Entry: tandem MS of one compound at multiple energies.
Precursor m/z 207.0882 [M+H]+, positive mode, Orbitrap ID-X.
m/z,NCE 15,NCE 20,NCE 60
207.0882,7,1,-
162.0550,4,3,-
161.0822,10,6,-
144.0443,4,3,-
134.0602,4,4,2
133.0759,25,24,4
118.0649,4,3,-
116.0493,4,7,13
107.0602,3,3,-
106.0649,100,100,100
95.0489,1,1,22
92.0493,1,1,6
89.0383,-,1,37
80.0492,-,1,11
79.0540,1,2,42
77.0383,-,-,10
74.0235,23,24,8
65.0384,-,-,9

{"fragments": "116.0493 C8H6N+; 89.0383 C7H5+; 79.0540 C6H7+; 77.0383 C6H5+; 74.0235 C2H4NO2+", "formula": "C9H10N4O2", "name": "4-Azido-L-phenylalanine", "smiles": "[N-]=[N+]=Nc1ccc(CC(N)C(=O)O)cc1"}
